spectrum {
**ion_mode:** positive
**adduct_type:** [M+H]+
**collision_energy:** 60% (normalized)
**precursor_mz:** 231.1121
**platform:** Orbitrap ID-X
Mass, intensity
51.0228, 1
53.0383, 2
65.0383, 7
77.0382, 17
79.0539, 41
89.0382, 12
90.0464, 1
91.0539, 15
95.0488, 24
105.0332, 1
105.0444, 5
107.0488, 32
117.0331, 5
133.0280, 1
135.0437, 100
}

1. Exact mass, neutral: 230.1055
2. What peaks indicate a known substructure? 91.0539 = benzyl/tropylium, 77.0382 = phenyl
3. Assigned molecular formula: C13H14N2O2
4. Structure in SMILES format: Cc1cc(C)n(Cc2cccc(C(=O)O)c2)n1
